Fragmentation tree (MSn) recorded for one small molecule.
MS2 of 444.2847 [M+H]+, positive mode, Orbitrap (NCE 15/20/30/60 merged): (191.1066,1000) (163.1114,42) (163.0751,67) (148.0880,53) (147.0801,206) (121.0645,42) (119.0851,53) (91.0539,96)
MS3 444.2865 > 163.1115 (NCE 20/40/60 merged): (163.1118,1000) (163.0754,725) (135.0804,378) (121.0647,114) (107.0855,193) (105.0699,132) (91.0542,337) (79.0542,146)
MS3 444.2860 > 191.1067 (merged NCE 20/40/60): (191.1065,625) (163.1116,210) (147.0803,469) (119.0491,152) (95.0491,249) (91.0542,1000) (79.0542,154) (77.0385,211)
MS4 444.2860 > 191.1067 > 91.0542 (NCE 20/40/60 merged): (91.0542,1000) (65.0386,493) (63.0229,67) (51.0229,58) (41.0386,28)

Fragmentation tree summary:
C25H38N3O4+ -(C14H23N3O3)-> C11H15O+
C25H38N3O4+ -(C13H23N3O2)-> C12H15O2+ -(C5H8O2)-> C7H7+
formula	C25H37N3O4
smiles	CCOc1cc2c(cc1CNC(=O)N1CCC(CC(=O)NC3CCCC3)CC1)OC(C)C2
